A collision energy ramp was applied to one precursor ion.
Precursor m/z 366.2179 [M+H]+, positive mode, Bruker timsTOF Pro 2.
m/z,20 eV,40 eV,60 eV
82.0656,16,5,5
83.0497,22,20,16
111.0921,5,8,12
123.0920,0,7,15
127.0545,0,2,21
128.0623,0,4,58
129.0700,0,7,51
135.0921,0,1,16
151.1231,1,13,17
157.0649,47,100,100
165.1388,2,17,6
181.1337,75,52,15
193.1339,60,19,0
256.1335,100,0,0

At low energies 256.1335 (C16H18NO2+) dominates the spectrum; 157.0649 (C11H9O+) does so at high energies.
Propose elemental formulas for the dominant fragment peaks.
256.1335 C16H18NO2+; 193.1339 C11H17N2O+; 181.1337 C10H17N2O+; 165.1388 C10H17N2+; 157.0649 C11H9O+; 151.1231 C9H15N2+; 135.0921 C8H11N2+; 129.0700 C10H9+
What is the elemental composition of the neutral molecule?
C22H27N3O2
Structural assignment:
C1COC(c2c(C)nn(C)c2C)C1CNC(=O)c1ccc2c(c1)CCC=C2
What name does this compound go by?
rac-N-{[(2R,3S)-2-(1,3,5-trimethyl-1H-pyrazol-4-yl)oxolan-3-yl]methyl}-7,8-dihydronaphthalene-2-carboxamide
